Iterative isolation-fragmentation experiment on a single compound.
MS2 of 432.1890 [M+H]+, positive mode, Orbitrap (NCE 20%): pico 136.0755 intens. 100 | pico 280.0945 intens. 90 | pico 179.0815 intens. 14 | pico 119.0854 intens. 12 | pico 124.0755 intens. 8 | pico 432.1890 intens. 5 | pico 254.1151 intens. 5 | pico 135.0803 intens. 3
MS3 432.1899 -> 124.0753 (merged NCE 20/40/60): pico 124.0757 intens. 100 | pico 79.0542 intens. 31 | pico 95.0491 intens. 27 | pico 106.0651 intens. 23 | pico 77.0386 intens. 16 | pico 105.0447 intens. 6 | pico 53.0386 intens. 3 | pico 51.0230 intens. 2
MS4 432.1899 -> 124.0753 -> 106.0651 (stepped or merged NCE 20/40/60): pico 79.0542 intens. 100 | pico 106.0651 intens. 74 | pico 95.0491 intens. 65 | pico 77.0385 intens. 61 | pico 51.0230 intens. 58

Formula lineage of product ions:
C23H25F3N3O2+ -(C16H15F3N2O)-> C7H10NO+ -(H2O)-> C7H8N+
Composition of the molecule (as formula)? C23H24F3N3O2. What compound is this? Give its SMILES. Cc1cc(C)c(CNC(=O)c2c(C)cn(Cc3ccc(C(F)(F)F)cc3)c2C)c(=O)[nH]1. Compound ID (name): DM-01.
